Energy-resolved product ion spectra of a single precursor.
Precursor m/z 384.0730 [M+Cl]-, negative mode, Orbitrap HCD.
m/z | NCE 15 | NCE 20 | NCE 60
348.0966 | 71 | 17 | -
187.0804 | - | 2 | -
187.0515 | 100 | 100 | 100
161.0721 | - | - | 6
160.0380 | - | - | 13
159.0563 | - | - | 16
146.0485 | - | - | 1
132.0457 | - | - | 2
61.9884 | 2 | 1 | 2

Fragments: 348.0966 C17H13F3N3O2-; 187.0515 C10H7N2O2-; 160.0380 C7H5F3N-; 159.0563 C9H7N2O-
Formula: C17H14F3N3O2
Smiles: Cc1cc(C)n(CC(=O)Nc2ccccc2C(F)(F)F)c(=O)c1C#N
